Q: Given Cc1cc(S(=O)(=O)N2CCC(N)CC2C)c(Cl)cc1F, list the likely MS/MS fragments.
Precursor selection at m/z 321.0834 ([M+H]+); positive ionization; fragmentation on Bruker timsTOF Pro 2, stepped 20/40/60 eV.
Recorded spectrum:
- ABUNDANT: 143.006, 206.968, 304.057
- LESS ABUNDANT: 107.030, 108.037, 159.001, 171.013, 235.995, 250.011, 321.084
- LOW ABUNDANCE: 95.030, 96.081, 116.991, 131.006
CCS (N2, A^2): 169.4
